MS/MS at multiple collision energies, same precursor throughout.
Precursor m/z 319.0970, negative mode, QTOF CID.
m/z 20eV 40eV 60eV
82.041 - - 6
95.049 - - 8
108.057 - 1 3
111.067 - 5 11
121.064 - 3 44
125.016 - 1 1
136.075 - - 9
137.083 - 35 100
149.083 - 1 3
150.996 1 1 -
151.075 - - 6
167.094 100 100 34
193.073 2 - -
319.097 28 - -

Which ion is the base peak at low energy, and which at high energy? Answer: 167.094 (C7H11N4O-) and 137.083 (C6H9N4-), respectively.
Precursor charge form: [M-H]-
Write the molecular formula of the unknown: C15H17ClN4O2
Candidate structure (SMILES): O=C(Cc1ccc(Cl)cc1)NCc1nnc(C2CCCO2)[nH]1
